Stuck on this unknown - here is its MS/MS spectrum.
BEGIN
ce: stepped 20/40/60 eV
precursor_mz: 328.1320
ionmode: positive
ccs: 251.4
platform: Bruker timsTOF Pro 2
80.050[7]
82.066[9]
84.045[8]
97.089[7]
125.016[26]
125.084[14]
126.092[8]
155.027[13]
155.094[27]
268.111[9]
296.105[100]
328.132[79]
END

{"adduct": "[M+H]+", "formula": "C16H22ClNO4", "smiles": "C1(COC)CC(OC)CN1C(=O)COc1ccc(Cl)c(C)c1"}
